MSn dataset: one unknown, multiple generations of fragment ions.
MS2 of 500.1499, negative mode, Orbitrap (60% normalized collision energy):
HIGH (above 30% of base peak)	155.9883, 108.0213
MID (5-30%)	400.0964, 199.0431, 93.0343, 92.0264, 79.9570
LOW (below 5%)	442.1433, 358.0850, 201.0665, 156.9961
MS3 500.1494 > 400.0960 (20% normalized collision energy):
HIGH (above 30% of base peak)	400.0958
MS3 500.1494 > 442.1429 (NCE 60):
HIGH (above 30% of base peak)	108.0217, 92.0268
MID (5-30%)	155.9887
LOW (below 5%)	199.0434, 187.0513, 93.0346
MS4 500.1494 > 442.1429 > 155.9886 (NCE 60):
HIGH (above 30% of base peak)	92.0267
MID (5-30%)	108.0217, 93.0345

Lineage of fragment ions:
C24H26N3O7S- -(C5H8O2)-> C19H18N3O5S-
C24H26N3O7S- -(C2H2O2)-> C22H24N3O5S- -(C16H20N3O2)-> C6H4O3S-
1. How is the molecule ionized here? [M-H]-
2. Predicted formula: C24H27N3O7S
3. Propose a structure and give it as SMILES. CC(C)Oc1ccc(S(=O)(=O)N2CCN(c3ccc(-c4ncco4)c(OCC(=O)O)c3)CC2)cc1
4. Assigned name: Asapiprant
